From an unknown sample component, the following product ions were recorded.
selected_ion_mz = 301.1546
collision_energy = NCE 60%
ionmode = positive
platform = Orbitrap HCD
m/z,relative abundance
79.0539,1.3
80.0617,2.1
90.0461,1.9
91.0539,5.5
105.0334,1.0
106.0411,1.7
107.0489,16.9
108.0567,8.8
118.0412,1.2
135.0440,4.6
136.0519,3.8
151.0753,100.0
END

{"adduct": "[M+H]+", "formula": "C17H20N2O3", "smiles": "COc1ccc(CN2CC(Oc3ccncc3)C2)cc1OC"}
